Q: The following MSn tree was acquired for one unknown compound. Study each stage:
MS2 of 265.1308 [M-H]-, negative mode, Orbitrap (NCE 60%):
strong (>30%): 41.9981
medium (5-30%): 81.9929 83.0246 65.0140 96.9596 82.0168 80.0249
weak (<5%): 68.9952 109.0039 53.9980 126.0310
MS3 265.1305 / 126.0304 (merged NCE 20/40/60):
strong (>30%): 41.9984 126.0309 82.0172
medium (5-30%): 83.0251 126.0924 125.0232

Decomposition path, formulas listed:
C12H17N4O3-, minus C8H13NO gives C4H4N3O2-
{"formula": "C12H18N4O3", "smiles": "O=c1[nH]c(C(=O)N(C)C2CCCCC2)c(N)c(=O)[nH]1"}
